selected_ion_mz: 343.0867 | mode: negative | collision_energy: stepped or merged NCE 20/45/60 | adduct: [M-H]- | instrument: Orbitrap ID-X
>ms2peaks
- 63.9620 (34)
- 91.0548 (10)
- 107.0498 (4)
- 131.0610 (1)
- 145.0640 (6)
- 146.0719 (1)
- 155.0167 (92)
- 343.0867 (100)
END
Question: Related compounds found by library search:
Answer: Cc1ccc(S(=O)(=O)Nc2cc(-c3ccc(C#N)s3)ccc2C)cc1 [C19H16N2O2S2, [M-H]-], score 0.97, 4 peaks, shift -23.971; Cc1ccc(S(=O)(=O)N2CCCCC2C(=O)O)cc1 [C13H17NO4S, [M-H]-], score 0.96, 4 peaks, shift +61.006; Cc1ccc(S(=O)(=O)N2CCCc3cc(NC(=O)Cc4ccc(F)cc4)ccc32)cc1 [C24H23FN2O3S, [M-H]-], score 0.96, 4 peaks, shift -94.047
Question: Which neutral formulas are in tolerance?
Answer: C16H16N4O3S (-1.0 ppm), C15H20O7S (+2.9 ppm), C17H17N2O4P (+4.0 ppm); 44 CHNOPSFCl formulas within 5 ppm
Question: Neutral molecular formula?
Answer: C16H16N4O3S
Question: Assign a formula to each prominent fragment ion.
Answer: 155.0167 C7H7O2S-; 91.0548 C7H7-; 63.9620 O2S-
Question: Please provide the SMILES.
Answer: Cc1ccc(S(=O)(=O)Nc2cccc(-n3cn[nH]c3=O)c2C)cc1
